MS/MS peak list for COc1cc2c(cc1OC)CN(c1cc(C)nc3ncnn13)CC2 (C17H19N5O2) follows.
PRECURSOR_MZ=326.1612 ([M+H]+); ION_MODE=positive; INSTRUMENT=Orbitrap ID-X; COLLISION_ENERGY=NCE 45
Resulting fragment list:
109.0505|3; 146.0722|7; 149.0692|3 (C6H7N5+); 150.0771|3 (C6H8N5+); 162.0771|100 (C7H8N5+); 165.0909|3 (C10H13O2+); 177.0908|9 (C11H13O2+); 228.1020|5; 296.1148|5 (C15H14N5O2+); 310.1303|5 (C16H16N5O2+); 326.1616|24 (C17H20N5O2+)
